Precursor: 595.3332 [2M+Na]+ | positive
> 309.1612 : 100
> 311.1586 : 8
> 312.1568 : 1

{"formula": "C14H26N2O2S", "instrument": "Bruker timsTOF Pro 2", "collision_energy": "40 eV", "ccs": "253.8"}
